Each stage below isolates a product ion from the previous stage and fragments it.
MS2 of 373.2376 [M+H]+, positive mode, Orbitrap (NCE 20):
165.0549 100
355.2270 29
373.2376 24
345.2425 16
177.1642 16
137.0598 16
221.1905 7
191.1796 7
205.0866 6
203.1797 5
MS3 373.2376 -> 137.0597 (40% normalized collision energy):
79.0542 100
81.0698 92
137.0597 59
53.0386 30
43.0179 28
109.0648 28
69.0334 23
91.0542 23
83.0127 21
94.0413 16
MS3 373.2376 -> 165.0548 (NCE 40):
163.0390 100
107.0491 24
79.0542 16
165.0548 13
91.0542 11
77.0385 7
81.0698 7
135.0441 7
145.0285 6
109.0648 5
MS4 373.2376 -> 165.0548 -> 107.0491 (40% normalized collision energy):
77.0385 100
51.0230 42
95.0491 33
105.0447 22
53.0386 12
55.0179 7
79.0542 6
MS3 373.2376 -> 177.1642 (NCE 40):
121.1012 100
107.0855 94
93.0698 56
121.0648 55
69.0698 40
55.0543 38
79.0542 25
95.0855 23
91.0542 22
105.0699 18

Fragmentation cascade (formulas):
C23H33O4+ -(C15H24O2)-> C8H9O2+
C23H33O4+ -(C14H24O)-> C9H9O3+ -(C2H2O2)-> C7H7O+
C23H33O4+ -(C10H12O4)-> C13H21+
formula	C23H32O4
smiles	CC(=CCc1c(O)cc(C)c(C=O)c1O)CCC1(C)C(C)CCC(=O)C1C
name	LL-Z1272.Episilon
